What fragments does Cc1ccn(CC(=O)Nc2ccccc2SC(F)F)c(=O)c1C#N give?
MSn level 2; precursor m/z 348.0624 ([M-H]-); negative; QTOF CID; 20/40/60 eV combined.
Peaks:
High (above 30% of base peak):
133.041 [C7H5N2O-] 298.066 [C15H12N3O2S-]
Mid (5-30%):
124.023 134.007 [C7H4NS-] 348.063 [C16H12F2N3O2S-]
Low (below 5%):
105.046 [C6H5N2-] 147.056 [C8H7N2O-] 173.036 [C9H5N2O2-]
